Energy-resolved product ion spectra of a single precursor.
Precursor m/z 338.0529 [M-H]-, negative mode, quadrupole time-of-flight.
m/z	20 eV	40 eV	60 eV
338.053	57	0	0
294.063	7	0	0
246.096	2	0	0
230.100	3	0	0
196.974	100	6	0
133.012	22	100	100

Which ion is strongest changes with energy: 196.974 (C8H5O2S2-) at the low end, 133.012 (C8H5S-) at the high end.
1. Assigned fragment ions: 196.974 C8H5O2S2-; 133.012 C8H5S-
2. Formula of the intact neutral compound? C15H17NO4S2
3. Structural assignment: CC1CCCN(S(=O)(=O)c2csc3ccccc23)C1C(=O)O
4. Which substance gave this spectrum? 1-(1-benzothiophene-3-sulfonyl)-3-methylpiperidine-2-carboxylic acid
